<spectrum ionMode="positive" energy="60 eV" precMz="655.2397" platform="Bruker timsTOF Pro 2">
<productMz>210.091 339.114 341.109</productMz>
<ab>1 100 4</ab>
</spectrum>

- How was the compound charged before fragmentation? [2M+Na]+
- exact_mass_neutral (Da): 316.1245
- Empirical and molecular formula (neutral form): C17H20N2O2S
